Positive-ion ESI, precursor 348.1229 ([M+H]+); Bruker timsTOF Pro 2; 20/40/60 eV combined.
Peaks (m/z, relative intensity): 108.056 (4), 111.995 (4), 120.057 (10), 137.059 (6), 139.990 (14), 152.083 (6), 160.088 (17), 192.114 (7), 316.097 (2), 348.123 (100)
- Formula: C16H18ClN5O2
- Canonical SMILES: COC1CC(CNC(=O)c2ccncc2Cl)N(c2ccncn2)C1
- Name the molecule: 3-chloro-N-{[(2R,4R)-4-methoxy-1-(pyrimidin-4-yl)pyrrolidin-2-yl]methyl}pyridine-4-carboxamide
